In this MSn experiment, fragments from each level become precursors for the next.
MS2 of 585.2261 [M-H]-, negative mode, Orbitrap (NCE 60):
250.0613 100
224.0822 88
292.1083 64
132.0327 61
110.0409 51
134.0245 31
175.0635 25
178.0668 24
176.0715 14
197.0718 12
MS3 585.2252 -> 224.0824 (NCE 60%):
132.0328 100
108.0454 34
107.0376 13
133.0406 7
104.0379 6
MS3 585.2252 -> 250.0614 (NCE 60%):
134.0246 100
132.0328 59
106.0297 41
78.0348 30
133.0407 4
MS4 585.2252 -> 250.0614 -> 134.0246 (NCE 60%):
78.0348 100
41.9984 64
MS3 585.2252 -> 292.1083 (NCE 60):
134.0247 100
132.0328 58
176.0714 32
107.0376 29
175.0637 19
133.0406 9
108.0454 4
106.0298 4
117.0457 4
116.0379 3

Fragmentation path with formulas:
C31H30FN6O5- -(C18H20FN3O4)-> C13H10N3O-
C31H30FN6O5- -(C17H22FN3O3)-> C14H8N3O2- -(C7H4N2)-> C7H4NO2-
C31H30FN6O5- -(C14H16FN3O3)-> C17H14N3O2-
What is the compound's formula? C31H31FN6O5. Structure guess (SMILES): O=C(NCCN1CCOCC1)c1cc2c(Oc3ccc(NC(=O)C4(C(=O)Nc5ccc(F)cc5)CC4)cc3)ccnc2[nH]1. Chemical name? Tyrosine kinase inhibitor.
